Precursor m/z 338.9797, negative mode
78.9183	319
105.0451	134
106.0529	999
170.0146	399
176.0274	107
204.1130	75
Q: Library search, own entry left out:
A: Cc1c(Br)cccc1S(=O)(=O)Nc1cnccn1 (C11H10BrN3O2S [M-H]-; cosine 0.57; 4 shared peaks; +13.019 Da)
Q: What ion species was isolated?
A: [M-H]-
Q: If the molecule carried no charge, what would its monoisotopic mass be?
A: 339.9881
Q: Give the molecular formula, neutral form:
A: C13H13BrN2O2S
Q: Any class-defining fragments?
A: 78.9183 = bromide
Q: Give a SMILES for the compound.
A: Cc1ccc(NS(=O)(=O)Cc2ccc(Br)cc2)nc1
Q: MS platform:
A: Orbitrap ID-X
Q: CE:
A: NCE 45
